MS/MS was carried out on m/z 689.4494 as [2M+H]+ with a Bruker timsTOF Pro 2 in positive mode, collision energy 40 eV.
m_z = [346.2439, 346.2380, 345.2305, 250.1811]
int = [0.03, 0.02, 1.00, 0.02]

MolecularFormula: C19H28N4O2
Tentative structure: Cn1cncc1C1CN(C(=O)CC2CCC2)CC1CNC(=O)C1CC1
